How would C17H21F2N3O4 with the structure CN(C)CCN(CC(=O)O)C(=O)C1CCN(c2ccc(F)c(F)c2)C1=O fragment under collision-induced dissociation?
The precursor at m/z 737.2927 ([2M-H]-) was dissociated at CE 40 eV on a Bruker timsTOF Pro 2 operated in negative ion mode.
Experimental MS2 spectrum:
145.0975 | 70 <C6H13N2O2->; 171.0783 | 6; 324.1529 | 42 <C16H20F2N3O2->; 368.1430 | 100 <C17H20F2N3O4->
Ion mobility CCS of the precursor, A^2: 268.6
